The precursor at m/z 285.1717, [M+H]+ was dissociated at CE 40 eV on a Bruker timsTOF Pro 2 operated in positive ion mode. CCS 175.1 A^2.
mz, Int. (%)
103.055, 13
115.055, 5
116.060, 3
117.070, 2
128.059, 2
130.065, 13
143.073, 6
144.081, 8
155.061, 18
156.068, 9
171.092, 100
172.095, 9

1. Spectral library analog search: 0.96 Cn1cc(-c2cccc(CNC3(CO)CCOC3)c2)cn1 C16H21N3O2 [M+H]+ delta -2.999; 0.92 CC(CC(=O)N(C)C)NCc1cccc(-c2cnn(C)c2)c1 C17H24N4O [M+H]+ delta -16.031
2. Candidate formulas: C16H20N4O (+2.5 ppm), C12H26ClFN2O2 (-8.0 ppm), C13H24N4OS (-9.4 ppm); 16 CHNOPSFCl formulas within 10 ppm
3. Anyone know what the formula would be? C16H20N4O
4. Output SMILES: Cn1cc(-c2cccc(CN3CCC(C(N)=O)C3)c2)cn1
